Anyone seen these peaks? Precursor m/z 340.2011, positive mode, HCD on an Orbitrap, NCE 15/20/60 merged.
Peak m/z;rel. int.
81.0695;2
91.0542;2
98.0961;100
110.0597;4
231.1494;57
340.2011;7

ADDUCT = [M+H]+
FORMULA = C20H25N3O2
GROUPS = urea; benzene ring; pyridine; piperidine
SMILES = C(NC(=O)N1CCC(COc2ncccc2C)CC1)c1ccccc1
